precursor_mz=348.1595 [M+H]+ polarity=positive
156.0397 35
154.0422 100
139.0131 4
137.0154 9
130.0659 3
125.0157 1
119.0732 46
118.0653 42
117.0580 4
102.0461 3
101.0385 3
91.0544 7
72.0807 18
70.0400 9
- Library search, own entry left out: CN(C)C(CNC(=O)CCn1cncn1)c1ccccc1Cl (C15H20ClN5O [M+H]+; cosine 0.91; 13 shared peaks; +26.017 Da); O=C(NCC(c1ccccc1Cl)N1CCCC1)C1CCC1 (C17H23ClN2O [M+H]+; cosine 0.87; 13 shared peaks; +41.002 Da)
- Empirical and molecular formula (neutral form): C17H22ClN5O
- Marker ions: 91.0544 = benzyl/tropylium
- Deduced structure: O=C(CCn1cncn1)NCC(c1ccccc1Cl)N1CCCC1
- Instrument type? Bruker timsTOF Pro 2
- Collision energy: 60 eV
- CCS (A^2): 175.8
